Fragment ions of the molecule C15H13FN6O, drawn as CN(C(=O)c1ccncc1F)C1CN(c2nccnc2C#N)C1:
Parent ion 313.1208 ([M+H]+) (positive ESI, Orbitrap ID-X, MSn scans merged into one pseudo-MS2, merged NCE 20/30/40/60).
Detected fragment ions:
m/z	intensidade [%]	atribuição
159.0664	100	C8H7N4+
313.1204	35	C15H14FN6O+
53.0385	16	C4H5+
124.0191	15	C6H3FNO+
96.0242	12	C5H3FN+
69.0134	12
105.0445	12	C6H5N2+
52.0181	11	C3H2N+
132.0554	9	C7H6N3+
80.0493	7	C5H6N+
133.0507	7	C6H5N4+
78.0337	6	C5H4N+
97.0394	6
76.0180	6	C5H2N+
79.0287	5	C4H3N2+
137.0508	5	C7H6FN2+
